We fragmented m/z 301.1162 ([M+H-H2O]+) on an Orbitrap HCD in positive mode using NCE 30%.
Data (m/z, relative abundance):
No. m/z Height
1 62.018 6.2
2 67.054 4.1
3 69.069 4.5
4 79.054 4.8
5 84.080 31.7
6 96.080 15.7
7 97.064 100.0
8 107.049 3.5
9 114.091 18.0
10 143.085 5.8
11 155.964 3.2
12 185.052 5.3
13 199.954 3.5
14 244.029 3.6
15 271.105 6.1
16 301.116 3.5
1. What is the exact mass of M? 318.1191
2. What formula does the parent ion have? C14H16F3N2O2+
3. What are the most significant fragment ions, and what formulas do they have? 114.091 C6H12NO+, 97.064 C6H9O+, 84.080 C5H10N+
4. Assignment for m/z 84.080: C5H10N+
5. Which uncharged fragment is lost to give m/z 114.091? C8H4F3NO
6. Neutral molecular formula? C14H17F3N2O3
7. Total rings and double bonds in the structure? 6
8. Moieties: alcohol, urea, benzene ring, trifluoromethyl
9. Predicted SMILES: C(F)(F)(F)c1ccccc1NC(=O)NCC1(O)CCOCC1
